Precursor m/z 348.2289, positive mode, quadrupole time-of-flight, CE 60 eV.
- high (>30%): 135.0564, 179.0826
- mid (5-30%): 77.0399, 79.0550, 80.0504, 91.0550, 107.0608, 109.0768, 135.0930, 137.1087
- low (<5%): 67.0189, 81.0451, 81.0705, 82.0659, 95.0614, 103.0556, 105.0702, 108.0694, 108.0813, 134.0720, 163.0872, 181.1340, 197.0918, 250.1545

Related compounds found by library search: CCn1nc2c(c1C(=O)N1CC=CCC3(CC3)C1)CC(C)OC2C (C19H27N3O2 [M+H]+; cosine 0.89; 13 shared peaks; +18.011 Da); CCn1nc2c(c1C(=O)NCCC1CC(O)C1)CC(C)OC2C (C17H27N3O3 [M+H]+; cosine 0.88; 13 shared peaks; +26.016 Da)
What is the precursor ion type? [M+H]+
Neutral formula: C19H29N3O3
Parent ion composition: C19H30N3O3+
Fragment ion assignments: 179.0826 C9H11N2O2+; 137.1087 C8H13N2+; 135.0564 C7H7N2O+; 109.0768 C6H9N2+; 107.0608 C6H7N2+; 91.0550 C7H7+; 79.0550 C6H7+; 77.0399 C6H5+
Does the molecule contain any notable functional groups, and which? amide, alcohol, pyrazole
Candidate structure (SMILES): CCn1nc2c(c1C(=O)NC1CC3(CC(CO)C3)C1)CC(C)OC2C
